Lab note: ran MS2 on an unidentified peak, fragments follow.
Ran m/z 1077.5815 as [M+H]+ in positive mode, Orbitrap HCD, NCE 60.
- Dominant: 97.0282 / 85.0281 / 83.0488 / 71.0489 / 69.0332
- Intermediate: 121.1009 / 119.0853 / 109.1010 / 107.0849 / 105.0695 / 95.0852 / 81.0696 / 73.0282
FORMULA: C53H88O22
SMILES: OC1C(OC2C(OC3COC(OC4CCC5(C)C(CCC6(C)C5CCC57OCC8(CCC(C)(CO)CC85)C(O)CC67C)C4(C)C)C(OC4OC(CO)C(O)C(O)C4O)C3O)OC(CO)C(O)C2O)OC(C)C(O)C1O
NAME: ardisicrenoside A
MAIN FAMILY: Primulaceae
